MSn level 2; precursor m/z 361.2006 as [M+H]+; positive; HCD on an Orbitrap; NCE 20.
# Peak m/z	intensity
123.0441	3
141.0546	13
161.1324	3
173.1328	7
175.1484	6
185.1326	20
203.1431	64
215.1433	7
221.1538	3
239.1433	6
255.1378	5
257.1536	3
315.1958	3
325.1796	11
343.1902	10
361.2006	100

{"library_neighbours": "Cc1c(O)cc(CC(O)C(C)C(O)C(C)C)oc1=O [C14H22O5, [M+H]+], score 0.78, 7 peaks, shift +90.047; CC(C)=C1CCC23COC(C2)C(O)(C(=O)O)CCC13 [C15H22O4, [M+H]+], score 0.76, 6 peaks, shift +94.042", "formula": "C21H28O5", "fragments": "203.1431 C14H19O+; 185.1326 C14H17+; 141.0546 C7H9O3+", "smiles": "CC1CC(=O)C2=C(O1)OC1(C)CCC3C(C)(C)C4OC4C(=O)C3(C)C1C2"}
